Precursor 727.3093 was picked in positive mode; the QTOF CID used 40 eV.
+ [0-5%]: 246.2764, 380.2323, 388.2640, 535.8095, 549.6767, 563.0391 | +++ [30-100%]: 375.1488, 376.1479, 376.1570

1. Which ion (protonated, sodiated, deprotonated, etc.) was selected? [2M+Na]+
2. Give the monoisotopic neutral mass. 352.1598
3. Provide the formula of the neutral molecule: C18H22F2N2O3
